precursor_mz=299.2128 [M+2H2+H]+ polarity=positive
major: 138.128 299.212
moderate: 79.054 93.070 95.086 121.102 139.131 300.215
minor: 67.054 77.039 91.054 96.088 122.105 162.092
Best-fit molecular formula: C16H23FN2O2. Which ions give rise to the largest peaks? 138.128 C9H16N+, 95.086 C7H11+, 93.070 C7H9+, 79.054 C6H7+, 67.054 C5H7+. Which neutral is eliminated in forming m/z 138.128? C7H12FNO2. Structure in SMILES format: O=C(NCCCC1CCCCO1)NCc1cccc(F)c1. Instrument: Bruker timsTOF Pro 2. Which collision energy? 20/40/60 eV combined. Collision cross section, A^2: 177.6.
